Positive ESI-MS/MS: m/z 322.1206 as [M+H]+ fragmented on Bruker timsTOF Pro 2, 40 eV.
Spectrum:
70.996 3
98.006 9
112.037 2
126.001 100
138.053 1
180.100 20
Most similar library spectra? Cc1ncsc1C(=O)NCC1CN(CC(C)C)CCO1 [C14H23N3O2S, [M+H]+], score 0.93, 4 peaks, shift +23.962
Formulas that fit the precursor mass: C13H21FNO5P (-2.5 ppm), C13H18F3N3OS (+3.3 ppm), C10H16F5N3O3 (+6.7 ppm), C12H17F6NO2 (-9.4 ppm); 52 CHNOPSFCl formulas within 10 ppm
Formula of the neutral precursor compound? C13H18F3N3OS
Proposed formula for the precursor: C13H19F3N3OS+
Which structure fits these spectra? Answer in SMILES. Cc1ncsc1C(=O)NCC1CCN(CC(F)(F)F)CC1
Library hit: 4-methyl-N-{[1-(2,2,2-trifluoroethyl)piperidin-4-yl]methyl}-1,3-thiazole-5-carboxamide
